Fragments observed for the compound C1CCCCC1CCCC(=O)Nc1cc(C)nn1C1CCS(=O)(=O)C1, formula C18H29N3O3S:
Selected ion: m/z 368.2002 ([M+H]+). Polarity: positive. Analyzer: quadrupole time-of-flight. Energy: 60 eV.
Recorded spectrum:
mz,intensity
67.054,10
77.039,13
79.054,13
91.055,10
93.071,20
98.072,100
107.086,9
119.017,34
Collision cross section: 196.2
